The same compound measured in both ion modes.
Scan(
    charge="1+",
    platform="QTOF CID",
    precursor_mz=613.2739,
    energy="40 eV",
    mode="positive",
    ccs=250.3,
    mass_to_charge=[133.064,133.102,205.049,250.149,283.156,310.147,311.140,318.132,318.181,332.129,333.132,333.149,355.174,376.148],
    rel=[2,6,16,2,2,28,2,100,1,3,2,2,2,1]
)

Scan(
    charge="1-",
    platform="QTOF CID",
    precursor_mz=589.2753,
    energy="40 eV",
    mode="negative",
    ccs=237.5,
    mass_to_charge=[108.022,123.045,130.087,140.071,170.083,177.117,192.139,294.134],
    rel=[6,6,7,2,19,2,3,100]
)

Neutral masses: 295.1423 from 613.2739 as [2M+Na]+, 295.1413 from 589.2753 as [2M-H]-.
- Molecular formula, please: C15H21NO5
- Which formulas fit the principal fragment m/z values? from the [2M+Na]+ precursor, 318.132 C15H21NNaO5+, 205.049 C11H9O4+
- Annotation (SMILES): COc1ccc(OCC(=O)NC(CC(C)C)C(=O)O)cc1
